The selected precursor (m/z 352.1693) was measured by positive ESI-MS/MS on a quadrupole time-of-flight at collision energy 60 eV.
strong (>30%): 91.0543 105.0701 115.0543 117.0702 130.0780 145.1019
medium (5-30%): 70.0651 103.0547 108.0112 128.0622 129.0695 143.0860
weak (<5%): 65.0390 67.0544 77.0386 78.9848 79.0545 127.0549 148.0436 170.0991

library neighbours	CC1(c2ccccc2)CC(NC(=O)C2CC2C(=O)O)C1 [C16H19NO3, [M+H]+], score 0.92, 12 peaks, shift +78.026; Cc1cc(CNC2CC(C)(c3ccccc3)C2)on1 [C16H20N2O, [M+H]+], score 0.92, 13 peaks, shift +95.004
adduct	[M+H]+
formula	C17H25N3O3S
rdbe	7
smiles	N1(S(C)(=O)=O)CC(CNC(=O)NCC2CCCc3ccccc32)C1
